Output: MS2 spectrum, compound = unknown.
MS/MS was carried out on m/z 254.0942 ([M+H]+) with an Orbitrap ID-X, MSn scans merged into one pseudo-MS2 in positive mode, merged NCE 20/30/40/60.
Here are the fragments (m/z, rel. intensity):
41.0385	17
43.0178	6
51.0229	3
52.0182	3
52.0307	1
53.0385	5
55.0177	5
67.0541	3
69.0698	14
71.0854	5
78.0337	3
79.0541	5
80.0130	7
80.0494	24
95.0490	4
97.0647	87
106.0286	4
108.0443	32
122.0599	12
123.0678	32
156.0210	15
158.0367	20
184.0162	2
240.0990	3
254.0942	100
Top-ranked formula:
C13H16ClNO2
Which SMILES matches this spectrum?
COc1ccc(NC(=O)C2CC2(C)C)cc1Cl
